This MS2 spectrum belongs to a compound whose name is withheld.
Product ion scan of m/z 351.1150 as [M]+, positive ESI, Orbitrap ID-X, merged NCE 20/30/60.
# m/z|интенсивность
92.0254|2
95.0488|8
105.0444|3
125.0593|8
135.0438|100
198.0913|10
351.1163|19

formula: C17H19ClFN3O2
smiles: c1(F)ccc(Oc2cncnc2Cl)c(C(=O)N(C(C)C)C(C)C)c1
name: 2-((4-Chloropyrimidin-5-yl)oxy)-5-fluoro-N,N-diisopropylbenzamide
